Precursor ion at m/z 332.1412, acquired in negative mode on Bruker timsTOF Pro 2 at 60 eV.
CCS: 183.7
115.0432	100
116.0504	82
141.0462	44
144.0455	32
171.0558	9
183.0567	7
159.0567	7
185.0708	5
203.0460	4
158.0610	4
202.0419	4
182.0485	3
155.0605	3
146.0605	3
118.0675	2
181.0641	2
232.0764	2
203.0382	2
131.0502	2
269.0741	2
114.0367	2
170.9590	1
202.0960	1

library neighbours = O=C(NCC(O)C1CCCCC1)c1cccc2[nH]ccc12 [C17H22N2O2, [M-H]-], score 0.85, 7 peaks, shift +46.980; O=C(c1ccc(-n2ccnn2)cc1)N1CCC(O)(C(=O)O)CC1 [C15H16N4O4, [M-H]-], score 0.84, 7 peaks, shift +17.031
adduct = [M-H]-
candidate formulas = C20H19N3O2 (+2.3 ppm), C12H23N5O4S (+4.2 ppm), C15H19F4N3O (+6.2 ppm), C18H18F3N3 (+9.6 ppm); 48 CHNOPSFCl formulas within 10 ppm
formula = C20H19N3O2
fragments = 171.0558 C10H7N2O-; 144.0455 C9H6NO-; 141.0462 C9H5N2-; 116.0504 C8H6N-; 115.0432 C8H5N-
smiles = c1(C)ccccc1C1C(=O)NCCN1C(=O)c1cccc(CC#N)c1
